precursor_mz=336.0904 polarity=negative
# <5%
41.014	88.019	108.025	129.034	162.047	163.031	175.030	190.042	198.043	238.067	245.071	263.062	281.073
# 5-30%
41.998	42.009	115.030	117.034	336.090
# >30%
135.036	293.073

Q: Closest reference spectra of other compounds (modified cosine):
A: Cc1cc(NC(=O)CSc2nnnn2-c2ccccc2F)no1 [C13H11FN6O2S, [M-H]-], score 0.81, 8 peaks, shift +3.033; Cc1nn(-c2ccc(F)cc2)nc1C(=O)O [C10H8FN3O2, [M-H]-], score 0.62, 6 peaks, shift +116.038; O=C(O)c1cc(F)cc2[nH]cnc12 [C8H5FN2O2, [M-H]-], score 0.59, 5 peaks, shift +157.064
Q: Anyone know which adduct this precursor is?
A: [M-H]-
Q: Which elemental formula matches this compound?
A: C17H12FN5O2
Q: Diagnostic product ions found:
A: 41.998 = cyanate
Q: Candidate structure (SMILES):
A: O=C(NCc1nnnn1-c1ccc(F)cc1)c1cc2ccccc2o1
Q: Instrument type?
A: Orbitrap ID-X
Q: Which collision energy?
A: merged NCE 20/30/60
